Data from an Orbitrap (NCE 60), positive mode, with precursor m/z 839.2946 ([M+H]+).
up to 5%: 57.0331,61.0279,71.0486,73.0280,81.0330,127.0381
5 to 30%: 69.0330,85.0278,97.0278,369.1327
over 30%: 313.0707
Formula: C39H50O20
Name: Epimedin A1
Smiles: COc1ccc(-c2oc3c(CC=C(C)C)c(OC4OC(CO)C(O)C(O)C4O)cc(O)c3c(=O)c2OC2OC(C)C(O)C(OC3OC(CO)C(O)C(O)C3O)C2O)cc1
Main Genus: Vancouveria
